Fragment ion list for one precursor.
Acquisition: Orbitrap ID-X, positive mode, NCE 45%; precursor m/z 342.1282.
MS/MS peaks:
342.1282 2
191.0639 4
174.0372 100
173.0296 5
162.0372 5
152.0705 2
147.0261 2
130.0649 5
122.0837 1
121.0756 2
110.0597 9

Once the [M+H]+ adduct is accounted for, M = 342.1282 - 1.0073 = 341.1209 Da.
Q: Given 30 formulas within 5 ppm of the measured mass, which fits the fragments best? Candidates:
C15H20FN3O3S -0.1 ppm, 100%
C18H19N3O2S +3.3 ppm, 100%
C10H15N9O5 +3.8 ppm, 100%
Explained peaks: C18H19N3O2S ties C10H15N9O5. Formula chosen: C18H19N3O2S (+3.3 ppm, RDBE 11).
Assign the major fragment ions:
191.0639 C10H11N2S+, loss of C8H9NO2
174.0372 C10H8NS+, loss of C8H12N2O2
173.0296 C10H7NS+, loss of C8H13N2O2
162.0372 C9H8NS+, loss of C9H12N2O2
110.0597 C6H8NO+, loss of C12H12N2OS
Conclusion: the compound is Cc1noc(C)c1CCC(=O)NCc1cccnc1-c1cccs1, formula C18H19N3O2S.
